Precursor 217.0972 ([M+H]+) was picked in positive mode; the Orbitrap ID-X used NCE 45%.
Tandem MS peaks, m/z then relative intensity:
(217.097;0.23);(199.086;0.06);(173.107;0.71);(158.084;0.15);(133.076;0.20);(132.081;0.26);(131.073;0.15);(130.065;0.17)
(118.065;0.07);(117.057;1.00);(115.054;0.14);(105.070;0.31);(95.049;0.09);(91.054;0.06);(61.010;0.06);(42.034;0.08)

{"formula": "C12H12N2O2", "smiles": "Cc1nn(-c2ccccc2)c(C)c1C(=O)O"}
